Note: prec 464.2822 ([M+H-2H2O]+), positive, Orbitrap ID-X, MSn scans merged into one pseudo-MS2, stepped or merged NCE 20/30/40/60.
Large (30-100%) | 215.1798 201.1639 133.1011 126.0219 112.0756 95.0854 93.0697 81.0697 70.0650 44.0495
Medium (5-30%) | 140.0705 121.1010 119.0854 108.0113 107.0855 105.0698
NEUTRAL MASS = 499.2968
CANDIDATE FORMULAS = C21H46ClN5O4S (+0.3 ppm), C26H45NO6S (-1.4 ppm), C23H46FNO7S (-3.7 ppm); 52 CHNOPSFCl formulas within 5 ppm
FORMULA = C26H45NO6S
CLASS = Bile acids, alcohols and derivatives
GROUPS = amide; alcohol; sulfonic acid; steroid-type tetracycle
SMILES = CC(CCC(=O)NCCS(=O)(=O)O)C1CCC2C3C(O)CC4CC(O)CCC4(C)C3CCC12C
REPORTED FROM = Homo sapiens
